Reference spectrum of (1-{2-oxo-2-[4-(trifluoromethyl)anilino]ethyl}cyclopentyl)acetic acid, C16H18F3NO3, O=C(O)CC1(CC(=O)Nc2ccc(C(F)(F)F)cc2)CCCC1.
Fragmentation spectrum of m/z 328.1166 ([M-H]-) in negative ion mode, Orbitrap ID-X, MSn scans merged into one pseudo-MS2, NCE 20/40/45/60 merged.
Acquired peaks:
* 41.0031  0.198
* 41.9984  0.039
* 74.0035  0.068
* 100.0193  0.087
* 120.0255  0.040
* 121.0660  0.052
* 123.0816  0.640
* 140.0318  0.029
* 160.0379  0.957
* 161.0219  0.021
* 162.0018  0.030
* 167.0712  0.027
* 200.0328  0.083
* 284.1264  1.000
* 328.1168  0.174
